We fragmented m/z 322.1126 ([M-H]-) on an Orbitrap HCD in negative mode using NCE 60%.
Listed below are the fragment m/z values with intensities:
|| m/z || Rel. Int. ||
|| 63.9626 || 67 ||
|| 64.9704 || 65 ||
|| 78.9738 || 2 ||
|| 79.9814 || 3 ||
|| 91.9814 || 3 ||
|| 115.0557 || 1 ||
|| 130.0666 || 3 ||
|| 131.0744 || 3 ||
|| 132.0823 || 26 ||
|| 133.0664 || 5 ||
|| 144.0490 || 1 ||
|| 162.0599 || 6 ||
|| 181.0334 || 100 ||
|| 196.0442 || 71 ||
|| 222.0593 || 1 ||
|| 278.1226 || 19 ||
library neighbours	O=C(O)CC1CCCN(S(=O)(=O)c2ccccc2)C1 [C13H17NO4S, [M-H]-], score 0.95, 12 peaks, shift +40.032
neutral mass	323.1191
formula	C16H21NO4S
neutral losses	CO2 (carbon dioxide) to 278.1226
smiles	O=C(O)CC1CCCCN1S(=O)(=O)c1ccc2c(c1)CCC2
